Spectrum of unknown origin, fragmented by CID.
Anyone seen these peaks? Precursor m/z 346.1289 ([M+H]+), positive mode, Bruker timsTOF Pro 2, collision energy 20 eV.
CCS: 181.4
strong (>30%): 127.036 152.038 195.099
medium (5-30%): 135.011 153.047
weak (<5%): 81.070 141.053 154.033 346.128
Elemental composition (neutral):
C16H21F2NO3S
Q: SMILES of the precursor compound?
CS(=O)(=O)CCC(=O)NC(c1ccc(F)cc1F)C1CCCC1
